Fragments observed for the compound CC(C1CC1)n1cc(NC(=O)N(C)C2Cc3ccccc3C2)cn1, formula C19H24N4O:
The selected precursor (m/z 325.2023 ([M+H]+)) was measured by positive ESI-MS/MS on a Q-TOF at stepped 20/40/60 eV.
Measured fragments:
69.070 6 C5H9+
84.056 4 C3H6N3+
91.055 8 C7H7+
110.035 25 C4H4N3O+
115.055 18 C9H7+
117.070 73 C9H9+
141.078 10 C5H9N4O+
148.113 18 C10H14N+
174.092 3 C11H12NO+
178.098 14 C9H12N3O+
257.140 100 C14H17N4O+
325.203 13 C19H25N4O+
CCS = 182.9
